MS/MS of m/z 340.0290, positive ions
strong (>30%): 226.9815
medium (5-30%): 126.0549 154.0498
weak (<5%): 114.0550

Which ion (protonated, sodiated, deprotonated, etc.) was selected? [M+H]+. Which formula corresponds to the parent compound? C13H14BrN3O3. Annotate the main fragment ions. 226.9815 C8H8BrN2O+; 154.0498 C7H8NO3+; 126.0549 C6H8NO2+; 114.0550 C5H8NO2+. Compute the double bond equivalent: 8. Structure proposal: Cc1cc(COCC(=O)N(C)c2ccc(Br)cn2)no1. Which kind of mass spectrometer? Orbitrap ID-X. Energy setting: NCE 20.
